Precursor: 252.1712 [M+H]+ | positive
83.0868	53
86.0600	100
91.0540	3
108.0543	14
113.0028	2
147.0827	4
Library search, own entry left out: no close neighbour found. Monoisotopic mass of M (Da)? 251.1634. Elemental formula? C13H21N3O2. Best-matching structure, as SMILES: Cc1noc(C)c1N(C)C(=O)NC1CCCCC1. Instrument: Bruker timsTOF Pro 2. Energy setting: 60 eV. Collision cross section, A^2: 159.9.
